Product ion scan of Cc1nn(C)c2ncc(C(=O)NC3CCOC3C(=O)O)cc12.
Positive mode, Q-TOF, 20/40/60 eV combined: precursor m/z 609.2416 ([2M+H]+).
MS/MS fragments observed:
strong (>30%): 305.1247 [C14H17N4O4+]
medium (5-30%): 174.0659 [C9H8N3O+]
weak (<5%): 174.0751 277.1298 [C13H17N4O3+]
CCS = 226.4
